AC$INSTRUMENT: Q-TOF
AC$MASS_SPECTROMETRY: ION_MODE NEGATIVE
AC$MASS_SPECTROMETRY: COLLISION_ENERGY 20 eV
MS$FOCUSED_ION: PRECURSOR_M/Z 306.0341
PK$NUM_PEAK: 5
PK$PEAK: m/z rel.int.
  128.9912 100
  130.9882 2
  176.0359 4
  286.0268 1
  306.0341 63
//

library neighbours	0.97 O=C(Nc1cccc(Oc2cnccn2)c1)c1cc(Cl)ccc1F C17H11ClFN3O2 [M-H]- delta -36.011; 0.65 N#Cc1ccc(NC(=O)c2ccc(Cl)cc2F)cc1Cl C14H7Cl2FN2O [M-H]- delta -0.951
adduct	[M-H]-
neutral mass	307.0411
candidate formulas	C16H9N3O2S (-0.6 ppm), C15H11ClFNO3 (+0.7 ppm), C16H6FN3O3 (+6.7 ppm), C12H9N3O7 (-8.7 ppm); 70 CHNOPSFCl formulas within 10 ppm
formula	C15H11ClFNO3
smiles	COC(=O)c1ccc(NC(=O)c2cc(Cl)ccc2F)cc1
